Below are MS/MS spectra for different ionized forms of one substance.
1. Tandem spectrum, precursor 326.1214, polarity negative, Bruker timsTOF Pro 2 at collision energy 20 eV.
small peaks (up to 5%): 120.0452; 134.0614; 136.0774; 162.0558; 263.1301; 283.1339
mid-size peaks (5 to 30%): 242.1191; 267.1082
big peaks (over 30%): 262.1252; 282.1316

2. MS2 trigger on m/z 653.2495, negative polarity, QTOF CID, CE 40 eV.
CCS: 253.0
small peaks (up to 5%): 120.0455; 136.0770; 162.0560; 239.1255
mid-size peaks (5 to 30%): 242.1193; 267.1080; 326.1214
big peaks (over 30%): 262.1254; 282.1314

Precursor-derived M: 327.1287 from 326.1214 as [M-H]-; 327.1284 from 653.2495 as [2M-H]-.
Formula: C16H19F2NO4
Fragments: from the [M-H]- precursor, 282.1316 C15H18F2NO2-; 267.1082 C14H15F2NO2-; 262.1252 C15H17FNO2-; 242.1191 C15H16NO2-; 162.0558 C9H8NO2-
Smiles: COc1ccc(C(NC(=O)C2CCC(F)(F)CC2)C(=O)O)cc1
